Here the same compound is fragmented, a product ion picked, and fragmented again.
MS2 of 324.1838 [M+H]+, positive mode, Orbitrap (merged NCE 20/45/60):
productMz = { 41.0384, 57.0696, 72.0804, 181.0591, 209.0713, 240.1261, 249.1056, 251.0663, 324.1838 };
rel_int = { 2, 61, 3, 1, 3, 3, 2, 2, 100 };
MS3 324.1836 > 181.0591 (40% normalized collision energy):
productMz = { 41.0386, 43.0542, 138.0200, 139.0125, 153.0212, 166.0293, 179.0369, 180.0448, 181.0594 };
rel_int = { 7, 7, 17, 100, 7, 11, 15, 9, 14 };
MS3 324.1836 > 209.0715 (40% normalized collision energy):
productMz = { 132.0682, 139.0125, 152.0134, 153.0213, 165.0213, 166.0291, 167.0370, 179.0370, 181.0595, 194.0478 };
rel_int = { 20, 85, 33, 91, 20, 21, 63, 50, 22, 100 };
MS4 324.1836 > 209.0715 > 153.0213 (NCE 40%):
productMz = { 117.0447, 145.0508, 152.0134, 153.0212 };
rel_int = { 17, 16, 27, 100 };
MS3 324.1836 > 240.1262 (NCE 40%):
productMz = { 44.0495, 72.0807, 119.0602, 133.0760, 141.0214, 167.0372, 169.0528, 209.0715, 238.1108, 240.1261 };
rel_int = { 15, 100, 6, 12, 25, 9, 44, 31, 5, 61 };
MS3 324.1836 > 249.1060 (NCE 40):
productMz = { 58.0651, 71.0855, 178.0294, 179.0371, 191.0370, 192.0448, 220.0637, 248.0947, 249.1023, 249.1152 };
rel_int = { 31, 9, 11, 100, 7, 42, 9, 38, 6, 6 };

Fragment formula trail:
C17H27ClN3O+ -(C5H8O)-> C12H19ClN3+
Empirical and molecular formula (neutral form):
C17H26ClN3O
Top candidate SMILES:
C1CN(c2c(Cl)cccc2NC(=O)C(C)(C)C)CCN1CC
What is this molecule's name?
N-[3-chloro-2-(4-ethylpiperazin-1-yl)phenyl]-2,2-dimethylpropanamide
